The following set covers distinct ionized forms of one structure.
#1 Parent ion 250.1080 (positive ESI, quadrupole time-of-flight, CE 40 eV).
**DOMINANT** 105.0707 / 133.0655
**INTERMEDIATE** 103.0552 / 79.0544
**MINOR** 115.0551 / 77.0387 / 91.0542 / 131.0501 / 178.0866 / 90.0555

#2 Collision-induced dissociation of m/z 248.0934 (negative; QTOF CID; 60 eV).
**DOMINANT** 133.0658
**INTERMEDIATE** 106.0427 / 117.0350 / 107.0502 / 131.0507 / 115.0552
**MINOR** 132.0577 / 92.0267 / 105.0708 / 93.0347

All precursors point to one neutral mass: 249.1007 from 250.1080 as [M+H]+; 249.1007 from 248.0934 as [M-H]-.
formula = C13H15NO4
fragments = from the [M-H]- precursor, 133.0658 C9H9O-, 131.0507 C9H7O-, 117.0350 C8H5O-, 107.0502 C7H7O-, 106.0427 C7H6O-
smiles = O=C(O)CCNC(=O)C1COc2ccccc2C1
name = 3-[(3,4-dihydro-2H-1-benzopyran-3-yl)formamido]propanoic acid
